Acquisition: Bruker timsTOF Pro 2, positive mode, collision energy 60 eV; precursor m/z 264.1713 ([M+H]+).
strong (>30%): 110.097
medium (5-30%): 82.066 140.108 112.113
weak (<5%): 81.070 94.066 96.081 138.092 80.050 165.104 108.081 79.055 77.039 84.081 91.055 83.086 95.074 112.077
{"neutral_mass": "263.1634", "formula": "C14H21N3O2", "rdbe": "6", "smiles": "CC1CC1c1nc(C2CN3CCCCC3CO2)no1"}
